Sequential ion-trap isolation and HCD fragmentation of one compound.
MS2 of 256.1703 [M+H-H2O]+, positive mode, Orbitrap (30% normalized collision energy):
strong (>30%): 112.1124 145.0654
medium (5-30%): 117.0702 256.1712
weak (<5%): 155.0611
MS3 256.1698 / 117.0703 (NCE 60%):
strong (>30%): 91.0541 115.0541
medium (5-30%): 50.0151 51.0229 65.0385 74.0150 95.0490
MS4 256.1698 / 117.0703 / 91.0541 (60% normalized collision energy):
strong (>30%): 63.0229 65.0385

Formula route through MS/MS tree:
C17H22NO+, minus C8H13NO gives C9H9+, minus C2H2 gives C7H7+
Top-ranked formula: C17H23NO2. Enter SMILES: CC(C)(O)C1CCCN1C(=O)C1CC1c1ccccc1.
